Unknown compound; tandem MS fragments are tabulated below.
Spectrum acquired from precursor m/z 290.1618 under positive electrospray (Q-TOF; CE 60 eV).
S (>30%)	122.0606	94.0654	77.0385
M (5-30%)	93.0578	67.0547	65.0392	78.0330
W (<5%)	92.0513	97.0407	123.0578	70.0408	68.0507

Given [M+H]+, one obtains M = 290.1618 - 1.0073 = 289.1545 Da.
Neutral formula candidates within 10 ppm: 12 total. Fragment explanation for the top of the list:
C11H20FN5O3 -1.7 ppm, 100%
C14H19N5O2 +2.2 ppm, 99%
C12H24N3O3P -3.5 ppm, 100%
C11H23N5O2S -9.4 ppm, 100%
Fragment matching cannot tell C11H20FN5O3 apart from C14H19N5O2; the correct formula is C14H19N5O2 (+2.2 ppm, RDBE 8).
Diagnostic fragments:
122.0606 C7H8NO+, loss of C7H12N4O
94.0654 C6H8N+, loss of C8H12N4O2
93.0578 C6H7N+, loss of C8H13N4O2
78.0330 C5H4N+, loss of C9H16N4O2
77.0385 C6H5+, loss of C8H15N5O2
67.0547 C5H7+, loss of C9H13N5O2
65.0392 C5H5+, loss of C9H15N5O2
Putative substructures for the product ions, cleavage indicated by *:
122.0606 *C(=O)c1c(C)ccn1C
94.0654 *c1c(C)ccn1C
93.0578 *c1c(C)ccn1C
Answer: C14H19N5O2, Cc1ccn(C)c1C(=O)N1CCC(O)(Cn2ccnn2)C1
